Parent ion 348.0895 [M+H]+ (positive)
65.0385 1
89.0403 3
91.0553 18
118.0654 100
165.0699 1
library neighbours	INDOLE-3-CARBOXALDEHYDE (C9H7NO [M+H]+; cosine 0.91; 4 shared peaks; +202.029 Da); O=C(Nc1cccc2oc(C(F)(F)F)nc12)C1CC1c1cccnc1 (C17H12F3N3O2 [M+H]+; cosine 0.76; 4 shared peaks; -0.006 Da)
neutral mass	347.0827
candidate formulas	C17H17NO5S (-1.5 ppm), C16H15FN3O3P (-3.7 ppm), C11H19F2NO7S (-8.1 ppm); 85 CHNOPSFCl formulas within 10 ppm
formula	C17H17NO5S
fragments	118.0654 C8H8N+; 91.0553 C7H7+
smiles	COCc1ccc(S(=O)(=O)N2c3ccccc3CC2C(=O)O)cc1
instrument	Bruker timsTOF Pro 2
collision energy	60 eV
ccs	174.6
